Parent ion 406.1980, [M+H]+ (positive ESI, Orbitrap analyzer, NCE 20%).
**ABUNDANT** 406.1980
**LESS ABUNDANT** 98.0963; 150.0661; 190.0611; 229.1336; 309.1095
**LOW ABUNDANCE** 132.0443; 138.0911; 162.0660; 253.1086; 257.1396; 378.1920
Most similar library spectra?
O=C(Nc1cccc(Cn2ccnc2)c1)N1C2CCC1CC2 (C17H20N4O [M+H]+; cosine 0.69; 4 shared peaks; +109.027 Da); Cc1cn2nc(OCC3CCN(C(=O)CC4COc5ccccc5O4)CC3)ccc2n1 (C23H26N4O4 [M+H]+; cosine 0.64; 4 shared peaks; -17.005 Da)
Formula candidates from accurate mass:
C21H23N7O2 (-1.5 ppm), C16H31F4N3S2 (+2.9 ppm), C18H32FN3O2S2 (-3.1 ppm), C23H32ClNOS (+3.5 ppm), C12H32ClN7O4S (-4.4 ppm); 54 CHNOPSFCl formulas within 5 ppm
What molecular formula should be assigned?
C21H23N7O2
Product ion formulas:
150.0661 C7H8N3O+; 98.0963 C6H12N+
Predicted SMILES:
Cc1cn2nc(OCC3CCN(C(=O)Cn4nnc5ccccc54)CC3)ccc2n1
